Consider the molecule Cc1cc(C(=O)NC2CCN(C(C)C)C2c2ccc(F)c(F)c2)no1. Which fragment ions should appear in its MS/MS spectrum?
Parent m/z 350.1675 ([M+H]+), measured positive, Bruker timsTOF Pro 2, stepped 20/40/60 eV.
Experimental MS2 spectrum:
(350.168; 100.0)
(182.078; 31.9)
(224.125; 17.9)
(165.052; 14.7)
(110.024; 14.0)
(72.081; 9.7)
(145.046; 7.8)
(153.051; 7.2)
(164.043; 6.7)
(127.036; 5.6)
(133.046; 4.0)
(180.062; 3.4)
(291.094; 2.9)
(279.094; 2.7)
(154.049; 2.7)
(308.120; 2.6)
Ion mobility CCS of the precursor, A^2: 184.0
